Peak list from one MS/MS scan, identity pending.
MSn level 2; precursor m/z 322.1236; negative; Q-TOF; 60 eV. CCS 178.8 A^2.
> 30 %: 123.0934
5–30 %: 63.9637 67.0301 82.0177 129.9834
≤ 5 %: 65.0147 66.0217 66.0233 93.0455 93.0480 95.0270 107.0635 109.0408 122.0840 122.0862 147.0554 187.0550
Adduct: [M-H]-
Formula: C15H21N3O3S
Smiles: CCC(C)n1cnc(S(=O)(=O)Nc2cc(CO)ccc2C)c1
